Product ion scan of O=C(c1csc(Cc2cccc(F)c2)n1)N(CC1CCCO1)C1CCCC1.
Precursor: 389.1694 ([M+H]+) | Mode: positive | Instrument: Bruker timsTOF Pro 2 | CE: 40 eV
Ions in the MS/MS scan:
# major (above 30% of base peak)
220.023
# moderate (5-30%)
85.065,237.050,238.038
# minor (below 5%)
152.010,249.050,321.108
Ion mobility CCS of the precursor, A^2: 191.6
